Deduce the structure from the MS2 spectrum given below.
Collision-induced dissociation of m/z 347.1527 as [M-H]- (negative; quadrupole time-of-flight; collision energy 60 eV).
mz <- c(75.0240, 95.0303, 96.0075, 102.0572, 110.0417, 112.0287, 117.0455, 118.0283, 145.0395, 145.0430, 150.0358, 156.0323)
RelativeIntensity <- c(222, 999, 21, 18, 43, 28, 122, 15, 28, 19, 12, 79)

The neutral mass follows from [M-H]- as 347.1527 + 1.0073 = 348.1600 Da.
formula_candidates=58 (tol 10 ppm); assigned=C17H21FN4O3; error=+0.6 ppm; rdbe=9
Sub-formulas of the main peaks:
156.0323 C9H4N2O-, loss of C8H16FN2O2
95.0303 C6H4F-, loss of C11H16N4O3
75.0240 C6H3-, loss of C11H17FN4O3
Annotated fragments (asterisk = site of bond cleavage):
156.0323 *c1ccccc1-n1cc(O)c(*)n1
95.0303 *c1ccccc1F
75.0240 *c1ccccc1*
Assigned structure CCN(CC(=O)NC(C)C)C(=O)c1nn(-c2ccccc2F)cc1O; molecular formula C17H21FN4O3.
